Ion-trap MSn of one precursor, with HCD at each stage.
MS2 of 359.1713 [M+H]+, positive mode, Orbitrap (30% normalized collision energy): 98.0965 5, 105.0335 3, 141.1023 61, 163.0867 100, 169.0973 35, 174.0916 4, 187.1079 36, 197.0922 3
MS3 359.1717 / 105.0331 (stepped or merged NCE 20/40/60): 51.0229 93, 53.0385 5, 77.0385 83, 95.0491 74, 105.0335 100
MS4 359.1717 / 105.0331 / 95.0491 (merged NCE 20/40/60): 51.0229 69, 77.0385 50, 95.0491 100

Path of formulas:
C18H23N4O4+, minus C11H18N4O3 gives C7H5O+
- Formula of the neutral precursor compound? C18H22N4O4
- Putative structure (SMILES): CCC1(CC)NC(=O)N(CC(=O)Nc2ccc3c(c2)C(=O)NCC3)C1=O
